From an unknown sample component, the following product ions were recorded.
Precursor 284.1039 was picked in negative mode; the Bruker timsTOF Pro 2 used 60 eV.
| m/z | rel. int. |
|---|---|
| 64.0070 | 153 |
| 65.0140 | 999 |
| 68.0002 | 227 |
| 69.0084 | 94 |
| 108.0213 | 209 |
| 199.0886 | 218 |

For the [M-H]- case the neutral comes to 284.1039 + 1.0073 = 285.1112 Da.
10 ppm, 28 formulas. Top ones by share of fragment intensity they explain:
C15H15N3O3 -0.6 ppm, 100%
C10H16ClN7O +2.4 ppm, 100%
C8H15N9OS -3.0 ppm, 100%
C9H16N7O2P +3.0 ppm, 100%
C11H11N9O +8.8 ppm, 100%
Fragment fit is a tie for C15H15N3O3 and C11H11N9O. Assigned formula C15H15N3O3 (-0.6 ppm, RDBE 10).
Candidate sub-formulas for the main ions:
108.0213 C4H2N3O-, loss of C11H12O2
65.0140 C3HN2-, loss of C12H13NO3
64.0070 C3N2-, loss of C12H14NO3
Annotation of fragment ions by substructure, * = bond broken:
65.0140 *c1cc(*)[nH]n1
64.0070 *c1cc(*)[nH]n1
Structure: CC1(C(=O)Nc2cc(C(=O)O)[nH]n2)CCc2ccccc21 (C15H15N3O3).
